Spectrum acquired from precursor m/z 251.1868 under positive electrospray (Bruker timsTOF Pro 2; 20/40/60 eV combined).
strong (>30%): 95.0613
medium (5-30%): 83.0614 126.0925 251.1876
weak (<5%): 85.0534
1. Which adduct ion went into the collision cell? [M+H]+
2. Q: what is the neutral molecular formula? C13H22N4O
3. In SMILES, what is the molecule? Cn1cncc1CNCC1CN(C2CC2)CCO1
4. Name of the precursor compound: [(4-cyclopropylmorpholin-2-yl)methyl][(1-methyl-1H-imidazol-5-yl)methyl]amine
